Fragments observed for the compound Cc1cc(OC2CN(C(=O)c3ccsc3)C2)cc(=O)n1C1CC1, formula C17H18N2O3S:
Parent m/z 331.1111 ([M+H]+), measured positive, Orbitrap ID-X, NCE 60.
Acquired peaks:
Mass intensity
110.0056 5
110.9896 100
136.0213 5
